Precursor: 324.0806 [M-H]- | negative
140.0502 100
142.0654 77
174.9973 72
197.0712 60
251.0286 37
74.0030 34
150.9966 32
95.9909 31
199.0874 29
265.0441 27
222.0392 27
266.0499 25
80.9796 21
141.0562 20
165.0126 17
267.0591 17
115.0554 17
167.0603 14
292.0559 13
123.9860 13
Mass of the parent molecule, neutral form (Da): 325.0885. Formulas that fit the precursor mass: C15H17FNO4P (-0.1 ppm), C17H15N3O2S (-1.9 ppm), C13H18ClF2NO4 (-4.2 ppm), C11H21Cl2N5S (-4.9 ppm); 67 CHNOPSFCl formulas within 10 ppm. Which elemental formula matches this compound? C17H15N3O2S. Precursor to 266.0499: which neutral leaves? C2H4NO. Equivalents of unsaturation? 12. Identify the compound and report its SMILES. CNC(=O)c1ccc(C=C(C)c2nc3sccc3c(=O)[nH]2)cc1. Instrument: Bruker timsTOF Pro 2. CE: 60 eV. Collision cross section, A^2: 197.8.
